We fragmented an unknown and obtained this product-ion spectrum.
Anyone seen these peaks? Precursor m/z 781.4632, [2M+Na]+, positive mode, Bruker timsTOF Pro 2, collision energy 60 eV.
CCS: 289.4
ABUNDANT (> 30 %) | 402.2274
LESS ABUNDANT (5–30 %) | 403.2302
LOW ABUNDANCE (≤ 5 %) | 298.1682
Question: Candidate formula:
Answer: C22H29N5O
Question: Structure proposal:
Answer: CCCCN(C(=O)c1cc(-c2c(C)nn(C)c2C)n[nH]1)C(C)c1ccccc1
